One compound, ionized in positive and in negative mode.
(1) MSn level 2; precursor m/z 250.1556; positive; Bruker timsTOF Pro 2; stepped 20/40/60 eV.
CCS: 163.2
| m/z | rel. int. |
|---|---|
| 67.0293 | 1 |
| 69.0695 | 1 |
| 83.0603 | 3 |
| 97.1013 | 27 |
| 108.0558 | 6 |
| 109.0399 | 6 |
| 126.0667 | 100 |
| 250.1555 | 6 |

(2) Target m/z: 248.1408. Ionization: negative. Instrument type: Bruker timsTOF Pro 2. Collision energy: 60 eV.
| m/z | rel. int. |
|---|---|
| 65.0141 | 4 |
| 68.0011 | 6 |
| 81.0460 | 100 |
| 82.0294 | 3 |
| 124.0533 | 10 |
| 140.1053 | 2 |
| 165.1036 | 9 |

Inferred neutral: 249.1483 from 250.1556 as [M+H]+, 249.1481 from 248.1408 as [M-H]-
Formula: C13H19N3O2
Fragments: from the [M+H]+ precursor, 126.0667 C5H8N3O+, 109.0399 C5H5N2O+, 108.0558 C5H6N3+, 97.1013 C7H13+
Smiles: C1CCCCC(C(=O)Nc2cc(C)[nH]c(=O)n2)C1
Name: N-(6-methyl-2-oxo-1,2-dihydropyrimidin-4-yl)cycloheptanecarboxamide
